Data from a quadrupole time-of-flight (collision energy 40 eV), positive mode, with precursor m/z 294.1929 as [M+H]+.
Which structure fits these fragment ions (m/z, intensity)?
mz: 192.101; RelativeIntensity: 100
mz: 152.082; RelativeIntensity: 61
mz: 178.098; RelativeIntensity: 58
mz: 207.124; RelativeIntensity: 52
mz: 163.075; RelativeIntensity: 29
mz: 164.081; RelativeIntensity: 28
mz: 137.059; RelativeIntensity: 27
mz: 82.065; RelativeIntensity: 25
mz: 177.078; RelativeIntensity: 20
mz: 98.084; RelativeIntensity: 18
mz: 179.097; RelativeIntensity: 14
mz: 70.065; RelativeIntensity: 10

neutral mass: 293.1852
candidate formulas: C14H23N5O2 (+1.5 ppm), C14H31NOS2 (+3.1 ppm), C9H24ClN9 (+4.4 ppm), C13H27NO6 (+6.1 ppm), C12H22F3N5 (+9.9 ppm); 9 CHNOPSFCl formulas within 10 ppm
formula: C14H23N5O2
fragments: 152.082 C7H10N3O+, 98.084 C5H10N2+, 82.065 C5H8N+, 70.065 C4H8N+
smiles: CCCNC(=O)CN1CCN(c2cncc(OC)n2)CC1
